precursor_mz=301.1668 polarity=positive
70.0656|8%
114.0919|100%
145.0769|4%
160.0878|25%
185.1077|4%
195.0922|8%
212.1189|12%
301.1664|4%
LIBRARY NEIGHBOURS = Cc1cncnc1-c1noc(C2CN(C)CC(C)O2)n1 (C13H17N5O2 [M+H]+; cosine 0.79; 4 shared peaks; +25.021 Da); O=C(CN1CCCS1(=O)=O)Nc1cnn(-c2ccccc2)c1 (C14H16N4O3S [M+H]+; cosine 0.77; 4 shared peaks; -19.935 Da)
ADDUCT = [M+H]+
CANDIDATE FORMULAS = C8H22ClFN8O (+2.0 ppm), C16H20N4O2 (+3.0 ppm), C8H24N6O4S (+5.2 ppm), C12H26ClFN2O3 (-6.9 ppm), C13H26F2O3S (+8.2 ppm); 25 CHNOPSFCl formulas within 10 ppm
FORMULA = C16H20N4O2
FRAGMENTS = 212.1189 C13H14N3+, 195.0922 C13H11N2+, 185.1077 C12H13N2+, 160.0878 C9H10N3+, 145.0769 C9H9N2+, 114.0919 C6H12NO+, 70.0656 C4H8N+
SMILES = c1ccc2c(NC3CCCN(CCO)C3=O)ncnc2c1C
INSTRUMENT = Bruker timsTOF Pro 2
COLLISION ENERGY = 40 eV
CCS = 173.1
